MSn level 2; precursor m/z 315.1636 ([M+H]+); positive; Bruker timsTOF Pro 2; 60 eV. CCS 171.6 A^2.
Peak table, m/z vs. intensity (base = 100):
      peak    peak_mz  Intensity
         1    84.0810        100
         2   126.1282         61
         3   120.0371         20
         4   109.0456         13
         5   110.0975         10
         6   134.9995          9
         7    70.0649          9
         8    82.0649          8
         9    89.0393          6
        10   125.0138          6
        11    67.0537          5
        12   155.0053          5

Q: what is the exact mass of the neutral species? 314.1561. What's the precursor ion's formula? C16H25ClFN2O+. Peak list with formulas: 126.1282 C8H16N+, 120.0371 C8H5F+, 84.0810 C5H10N+. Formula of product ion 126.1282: C8H16N+. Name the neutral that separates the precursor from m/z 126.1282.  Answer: C8H9ClFNO. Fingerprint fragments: 109.0456 = fluorobenzyl, 84.0810 = tetrahydropyridinium (piperidine type). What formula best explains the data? C16H24ClFN2O. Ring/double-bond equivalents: 5. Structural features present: alcohol, secondary amine, tertiary amine, benzene ring, piperidine, aryl fluoride, aryl chloride. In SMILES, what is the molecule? CC(C)N1CCC(NC(CO)c2ccc(Cl)c(F)c2)CC1.
